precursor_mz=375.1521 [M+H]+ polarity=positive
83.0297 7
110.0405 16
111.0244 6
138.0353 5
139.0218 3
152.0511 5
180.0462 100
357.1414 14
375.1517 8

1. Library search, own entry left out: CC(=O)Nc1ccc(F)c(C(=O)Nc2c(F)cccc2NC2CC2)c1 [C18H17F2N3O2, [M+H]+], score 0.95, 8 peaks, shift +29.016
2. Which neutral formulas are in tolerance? C20H20F2N2O3 (+1.7 ppm), C9H24Cl2N10O2 (-3.3 ppm), C12H24F2N4O5S (+3.4 ppm), C14H23ClN6O4 (-5.6 ppm), C13H23FN8S2 (-6.1 ppm); 101 CHNOPSFCl formulas within 10 ppm
3. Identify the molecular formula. C20H20F2N2O3
4. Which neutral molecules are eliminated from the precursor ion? H2O (water) to 357.1414
5. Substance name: N-(4-fluoro-3-{3-[(4-fluorophenyl)methyl]-3-hydroxypyrrolidine-1-carbonyl}phenyl)acetamide
6. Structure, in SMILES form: CC(=O)Nc1ccc(F)c(C(=O)N2CCC(O)(Cc3ccc(F)cc3)C2)c1
7. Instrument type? Bruker timsTOF Pro 2
8. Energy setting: stepped 20/40/60 eV
9. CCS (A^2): 187.6
